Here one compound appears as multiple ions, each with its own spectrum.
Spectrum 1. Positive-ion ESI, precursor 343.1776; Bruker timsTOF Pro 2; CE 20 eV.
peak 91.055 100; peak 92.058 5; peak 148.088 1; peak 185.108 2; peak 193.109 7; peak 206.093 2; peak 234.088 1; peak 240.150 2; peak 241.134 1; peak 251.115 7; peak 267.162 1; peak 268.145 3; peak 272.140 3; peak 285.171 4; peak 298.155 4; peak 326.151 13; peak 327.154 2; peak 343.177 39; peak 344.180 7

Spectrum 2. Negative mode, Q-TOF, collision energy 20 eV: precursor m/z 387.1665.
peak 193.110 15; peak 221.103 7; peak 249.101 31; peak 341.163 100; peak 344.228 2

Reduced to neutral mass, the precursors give 342.1703 from 343.1776 as [M+H]+, 342.1683 from 387.1665 as [M+HCOO]-.
- what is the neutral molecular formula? C18H22N4O3
- Fragmentation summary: from the [M+HCOO]- precursor, 341.163 C18H21N4O3-, 249.101 C11H13N4O3-, 221.103 C10H13N4O2-, 193.110 C9H13N4O-
- Can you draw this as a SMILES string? Cn1cc(C2CN(C(=O)COCc3ccccc3)CC2C(N)=O)cn1
- Identity: (3R,4S)-1-[2-(benzyloxy)acetyl]-4-(1-methyl-1H-pyrazol-4-yl)pyrrolidine-3-carboxamide
